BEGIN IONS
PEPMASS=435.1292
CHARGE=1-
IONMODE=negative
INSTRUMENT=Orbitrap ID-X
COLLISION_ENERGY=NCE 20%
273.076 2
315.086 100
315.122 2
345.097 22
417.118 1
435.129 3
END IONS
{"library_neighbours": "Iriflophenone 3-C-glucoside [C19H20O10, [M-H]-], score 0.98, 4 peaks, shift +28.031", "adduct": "[M-H]-", "neutral_mass": "436.1369", "candidate_formulas": "C16H31Cl2FN2O4S (-0.2 ppm), C15H25FN6O4S2 (+0.5 ppm), C21H24O10 (-1.1 ppm); 127 CHNOPSFCl formulas within 5 ppm", "formula": "C21H24O10", "class": "Phenylpropanoids and polyketides > Linear 1,3-diarylpropanoids", "groups": "ketone, phenol, alcohol, benzene ring", "smiles": "Oc1cc(O)c(C(=O)CCc2ccc(O)cc2)c(O)c1C1OC(CO)C(O)C(O)C1O", "name": "Nothofagin", "main_family": "Fabaceae"}
